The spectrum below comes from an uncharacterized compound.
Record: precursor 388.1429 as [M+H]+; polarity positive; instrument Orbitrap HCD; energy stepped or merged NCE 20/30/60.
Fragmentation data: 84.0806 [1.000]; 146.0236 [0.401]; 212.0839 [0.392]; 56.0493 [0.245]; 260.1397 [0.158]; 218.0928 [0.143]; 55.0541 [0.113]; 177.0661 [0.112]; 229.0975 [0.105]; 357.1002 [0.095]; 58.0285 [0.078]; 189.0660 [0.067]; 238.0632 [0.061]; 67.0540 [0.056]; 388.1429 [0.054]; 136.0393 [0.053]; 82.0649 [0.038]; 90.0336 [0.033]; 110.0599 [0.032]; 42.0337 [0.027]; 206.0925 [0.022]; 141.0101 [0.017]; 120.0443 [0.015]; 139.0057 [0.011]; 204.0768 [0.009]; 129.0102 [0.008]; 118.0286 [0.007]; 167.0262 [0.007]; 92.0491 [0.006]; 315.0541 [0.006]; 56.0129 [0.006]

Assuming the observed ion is [M+H]+, M is 388.1429 - 1.0073 = 387.1356 Da.
54 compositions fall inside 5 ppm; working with C20H22ClN3O3 (+1.7 ppm; RDBE 11).
Here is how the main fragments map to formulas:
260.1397 C14H18N3O2+, loss of C6H5ClO
229.0975 C13H13N2O2+, loss of C7H10ClNO
218.0928 C11H12N3O2+, loss of C9H11ClO
212.0839 C11H15ClNO+, loss of C9H8N2O2
177.0661 C9H9N2O2+, loss of C11H14ClNO
146.0236 C8H4NO2+, loss of C12H19ClN2O
84.0806 C5H10N+, loss of C15H13ClN2O3; tetrahydropyridinium (piperidine type)
56.0493 C3H6N+, loss of C17H17ClN2O3
55.0541 C4H7+, loss of C16H16ClN3O3
Likely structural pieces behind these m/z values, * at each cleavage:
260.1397 *C1CCN(C(=O)Nc2cccc(C(=O)NC)c2)CC1
229.0975 *C(=O)c1cccc(NC(=O)N2CCC(*)CC2)c1
212.0839 *N1CCC(Oc2ccccc2Cl)CC1
177.0661 *C(=O)Nc1cccc(C(=O)NC)c1
We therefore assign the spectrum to CNC(=O)c1cccc(NC(=O)N2CCC(Oc3ccccc3Cl)CC2)c1, a compound of formula C20H22ClN3O3.
Alternative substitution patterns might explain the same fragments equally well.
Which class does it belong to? Benzene and substituted derivatives / N-phenylureas
